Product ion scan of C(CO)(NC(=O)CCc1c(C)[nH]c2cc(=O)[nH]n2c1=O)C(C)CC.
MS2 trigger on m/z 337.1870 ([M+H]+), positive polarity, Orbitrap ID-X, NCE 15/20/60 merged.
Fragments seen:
55.054;5
118.123;17
122.060;20
124.051;4
150.055;5
164.082;5
178.061;100
192.077;7
219.088;11
220.072;52
319.176;74
337.187;11
